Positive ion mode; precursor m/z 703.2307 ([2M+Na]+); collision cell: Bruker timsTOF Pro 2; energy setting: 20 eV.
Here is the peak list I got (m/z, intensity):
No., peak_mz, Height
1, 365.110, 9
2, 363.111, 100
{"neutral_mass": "340.1205", "formula": "C14H20N4O4S"}
